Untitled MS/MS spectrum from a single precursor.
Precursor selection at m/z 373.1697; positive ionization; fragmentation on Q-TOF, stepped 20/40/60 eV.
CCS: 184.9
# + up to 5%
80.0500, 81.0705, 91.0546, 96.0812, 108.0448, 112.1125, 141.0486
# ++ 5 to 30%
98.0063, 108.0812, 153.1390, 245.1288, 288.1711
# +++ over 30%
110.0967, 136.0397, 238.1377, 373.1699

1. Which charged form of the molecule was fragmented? [M+H]+
2. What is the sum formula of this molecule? C19H24N4O2S
3. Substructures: amide, tertiary amine, pyridine, piperidine, thiazole
4. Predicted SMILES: CN(Cc1nccs1)C1CC12CCN(C(=O)c1c[nH]c(=O)cc1C)CC2
